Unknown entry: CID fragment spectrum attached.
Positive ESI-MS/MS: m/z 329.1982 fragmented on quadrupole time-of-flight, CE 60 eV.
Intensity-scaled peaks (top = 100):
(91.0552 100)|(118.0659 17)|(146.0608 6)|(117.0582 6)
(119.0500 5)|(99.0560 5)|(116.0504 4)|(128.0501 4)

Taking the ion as [M+H]+, the neutral mass is 329.1982 - 1.0073 = 328.1909 Da.
10 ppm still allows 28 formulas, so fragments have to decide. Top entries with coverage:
C18H24N4O2 +3.0 ppm, 100%
C15H28N4O2S -7.2 ppm, 93%
C11H21FN10O +7.7 ppm, 98%
Result: C18H24N4O2 (+3.0 ppm, RDBE 9). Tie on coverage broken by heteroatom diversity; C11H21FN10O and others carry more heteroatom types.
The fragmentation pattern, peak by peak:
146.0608 C9H8NO+, loss of C9H17N3O
119.0500 C8H7O+, loss of C10H18N4O
118.0659 C8H8N+, loss of C10H17N3O2
117.0582 C8H7N+, loss of C10H18N3O2
91.0552 C7H7+, loss of C11H18N4O2; benzyl/tropylium
Annotation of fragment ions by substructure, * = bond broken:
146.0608 *Cc1ccc(CNC(*)=O)cc1
118.0659 *Cc1ccc(CN*)cc1
117.0582 *Cc1ccc(CN*)cc1
Identity: 3-ethyl-N-({4-[(piperidin-1-yl)methyl]phenyl}methyl)-1,2,4-oxadiazole-5-carboxamide, C18H24N4O2, structure CCc1noc(C(=O)NCc2ccc(CN3CCCCC3)cc2)n1.
